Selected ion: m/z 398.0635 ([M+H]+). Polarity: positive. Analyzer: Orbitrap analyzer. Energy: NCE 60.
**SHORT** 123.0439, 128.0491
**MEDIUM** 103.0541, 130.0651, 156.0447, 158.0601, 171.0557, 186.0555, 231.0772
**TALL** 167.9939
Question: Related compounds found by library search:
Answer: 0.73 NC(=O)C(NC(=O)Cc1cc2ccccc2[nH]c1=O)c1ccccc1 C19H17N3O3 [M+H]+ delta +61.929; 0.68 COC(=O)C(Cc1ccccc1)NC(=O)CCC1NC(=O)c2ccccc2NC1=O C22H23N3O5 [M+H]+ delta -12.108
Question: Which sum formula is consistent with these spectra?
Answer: C19H15N3O3S2
Question: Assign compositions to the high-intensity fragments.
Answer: 186.0555 C11H8NO2+, 167.9939 C7H6NS2+, 158.0601 C10H8NO+
Question: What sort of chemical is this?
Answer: Cinnamic acids and derivatives / Hydroxycinnamic acids and derivatives
Question: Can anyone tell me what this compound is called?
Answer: Tyrphostin AG 825
Question: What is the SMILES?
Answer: COc1cc(C=C(C#N)C(N)=O)cc(CSc2nc3ccccc3s2)c1O
